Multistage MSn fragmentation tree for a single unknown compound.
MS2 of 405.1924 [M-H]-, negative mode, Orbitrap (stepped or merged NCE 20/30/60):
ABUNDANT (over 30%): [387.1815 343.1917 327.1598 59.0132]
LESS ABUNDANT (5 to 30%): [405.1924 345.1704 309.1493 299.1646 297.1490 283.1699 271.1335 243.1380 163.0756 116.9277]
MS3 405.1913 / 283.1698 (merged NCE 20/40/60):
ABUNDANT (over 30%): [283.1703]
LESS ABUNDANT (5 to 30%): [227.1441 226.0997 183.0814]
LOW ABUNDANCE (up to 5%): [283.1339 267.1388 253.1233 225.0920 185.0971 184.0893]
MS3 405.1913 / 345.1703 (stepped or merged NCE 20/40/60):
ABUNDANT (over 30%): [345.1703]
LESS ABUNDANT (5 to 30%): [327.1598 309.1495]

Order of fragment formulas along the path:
C22H29O7-, minus C3H6O5 gives C19H23O2-
C22H29O7-, minus C2H4O2 gives C20H25O5-
{"formula": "C22H30O7", "np_class": "Terpenoids / Diterpenoids / Kaurane and Phyllocladane diterpenoids", "name": "Lasiokaurin", "smiles": "C1CC2C34COC(O)(C(O)C3C(C)(C)CCC4OC(C)=O)C23C(=O)C(=C)C1C3O"}
